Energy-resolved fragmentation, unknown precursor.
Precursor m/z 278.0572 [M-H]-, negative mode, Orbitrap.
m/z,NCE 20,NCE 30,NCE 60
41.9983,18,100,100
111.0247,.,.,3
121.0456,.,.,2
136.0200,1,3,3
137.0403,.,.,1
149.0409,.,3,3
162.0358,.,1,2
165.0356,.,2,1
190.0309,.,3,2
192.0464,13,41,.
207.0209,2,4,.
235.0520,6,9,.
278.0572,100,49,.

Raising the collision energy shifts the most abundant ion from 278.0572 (C12H9FN3O4-) to 41.9983 (CNO-).
Q: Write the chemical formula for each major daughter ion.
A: 192.0464 C10H7FNO2-; 41.9983 CNO-
Q: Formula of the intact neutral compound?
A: C12H10FN3O4
Q: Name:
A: Fidarestat
Q: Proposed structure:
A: O=C1NC(=O)NC12CC(C(N)=O)Oc1ccc(F)cc12
